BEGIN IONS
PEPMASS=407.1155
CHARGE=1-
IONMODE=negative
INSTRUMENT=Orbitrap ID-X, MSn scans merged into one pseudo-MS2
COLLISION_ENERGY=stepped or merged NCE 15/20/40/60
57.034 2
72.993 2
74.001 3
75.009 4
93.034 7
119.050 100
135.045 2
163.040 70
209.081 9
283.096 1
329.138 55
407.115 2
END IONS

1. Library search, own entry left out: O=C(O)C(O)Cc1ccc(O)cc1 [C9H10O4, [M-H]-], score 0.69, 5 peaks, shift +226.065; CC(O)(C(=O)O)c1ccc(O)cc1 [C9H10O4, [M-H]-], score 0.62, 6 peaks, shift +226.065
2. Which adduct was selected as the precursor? [M-H]-
3. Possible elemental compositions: C13H27ClFN2O7P (-0.2 ppm), C12H23ClF2N4O7 (+1.1 ppm), C20H24O7S (-3.7 ppm), C11H26FN4O7PS (-3.9 ppm), C14H22FN4O7P (+4.3 ppm); 99 CHNOPSFCl formulas within 5 ppm
4. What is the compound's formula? C20H24O7S
5. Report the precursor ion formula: C20H23O7S-
6. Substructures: carboxylic acid; benzene ring
7. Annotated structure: CCOC(Cc1ccc(OCCc2ccc(OS(C)(=O)=O)cc2)cc1)C(=O)O
8. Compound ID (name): Tesaglitazar
